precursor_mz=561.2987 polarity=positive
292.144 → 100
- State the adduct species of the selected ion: [2M+Na]+
- Empirical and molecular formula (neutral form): C13H20FN3O2
- Instrument: Bruker timsTOF Pro 2
- Collision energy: 40 eV
- Collision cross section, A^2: 229.4
